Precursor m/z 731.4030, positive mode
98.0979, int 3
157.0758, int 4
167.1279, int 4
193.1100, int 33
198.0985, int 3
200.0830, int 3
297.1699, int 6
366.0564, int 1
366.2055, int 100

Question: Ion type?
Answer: [2M+H]+
Question: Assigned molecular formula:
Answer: C19H23N7O
Question: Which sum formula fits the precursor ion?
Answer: C38H47N14O2+
Question: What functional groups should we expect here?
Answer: urea; benzene ring; piperidine; pyrazole
Question: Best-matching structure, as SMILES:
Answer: Cc1nn(-c2ccccc2)cc1NC(=O)N1CCCC(Cn2ccnn2)C1
Question: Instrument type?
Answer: Bruker timsTOF Pro 2
Question: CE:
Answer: 20/40/60 eV combined
Question: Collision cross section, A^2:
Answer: 266.2
